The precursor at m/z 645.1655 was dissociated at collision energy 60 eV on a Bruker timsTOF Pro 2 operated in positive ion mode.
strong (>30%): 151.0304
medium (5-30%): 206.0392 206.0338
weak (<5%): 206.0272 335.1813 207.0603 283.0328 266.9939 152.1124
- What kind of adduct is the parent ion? [2M+Na]+
- Mass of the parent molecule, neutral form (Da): 311.0875
- What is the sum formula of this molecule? C12H17N5OS2
- Structure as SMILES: C(c1cscn1)N(C)C(=O)Nc1nnc(C(C)(C)C)s1
